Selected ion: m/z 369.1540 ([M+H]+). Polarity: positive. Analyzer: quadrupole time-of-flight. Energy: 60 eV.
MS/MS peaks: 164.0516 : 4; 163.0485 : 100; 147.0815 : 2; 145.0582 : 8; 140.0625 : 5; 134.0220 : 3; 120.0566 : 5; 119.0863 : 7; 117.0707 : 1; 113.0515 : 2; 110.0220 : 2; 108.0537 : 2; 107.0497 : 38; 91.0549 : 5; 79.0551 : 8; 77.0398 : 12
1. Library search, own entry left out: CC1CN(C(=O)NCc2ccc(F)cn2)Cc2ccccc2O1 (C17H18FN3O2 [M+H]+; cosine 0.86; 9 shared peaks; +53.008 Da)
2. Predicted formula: C17H19F3N4O2
3. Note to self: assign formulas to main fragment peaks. 163.0485 C6H6F3N2+
4. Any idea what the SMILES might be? CC1CN(C(=O)NCc2cn(C)nc2C(F)(F)F)Cc2ccccc2O1
